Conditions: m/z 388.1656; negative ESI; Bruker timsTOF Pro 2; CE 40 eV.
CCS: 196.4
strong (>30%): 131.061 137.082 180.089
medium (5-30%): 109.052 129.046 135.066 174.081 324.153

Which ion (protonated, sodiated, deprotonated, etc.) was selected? [M+Cl]-
Q: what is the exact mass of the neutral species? 353.1964
What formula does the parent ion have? C18H23ClN7O-
Note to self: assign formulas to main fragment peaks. 180.089 C7H10N5O-, 137.082 C6H9N4-, 135.066 C6H7N4-, 131.061 C8H7N2-, 129.046 C8H5N2-, 109.052 C4H5N4-
The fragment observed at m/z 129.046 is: C8H5N2-
Seeing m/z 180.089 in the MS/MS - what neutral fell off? C11H13ClN2
Which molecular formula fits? C18H23N7O
Unsaturation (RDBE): 11
What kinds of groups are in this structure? amide, secondary amine, benzene ring, imidazole
Canonical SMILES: n12c(C)nnc1CNC(C(=O)NCCc1nc3ccccc3n1CC)C2
